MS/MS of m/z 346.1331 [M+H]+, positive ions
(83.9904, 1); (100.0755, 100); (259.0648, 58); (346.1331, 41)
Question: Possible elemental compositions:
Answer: C16H19N5O2S (-0.4 ppm), C14H13F2N9 (-1.1 ppm), C14H21FN3O4P (+1.3 ppm), C13H20FN5O3S (-3.7 ppm); 30 CHNOPSFCl formulas within 5 ppm
Question: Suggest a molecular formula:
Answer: C16H19N5O2S
Question: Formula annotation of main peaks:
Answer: 259.0648 C12H11N4OS+, 100.0755 C5H10NO+
Question: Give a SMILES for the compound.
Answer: CCOc1ccccc1-c1nn2c(CN3CCOCC3)nnc2s1
Question: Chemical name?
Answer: 6-(2-ethoxyphenyl)-3-(morpholin-4-ylmethyl)[1,2,4]triazolo[3,4-b][1,3,4]thiadiazole
Question: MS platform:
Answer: Orbitrap ID-X
Question: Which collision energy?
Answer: 20% (normalized)
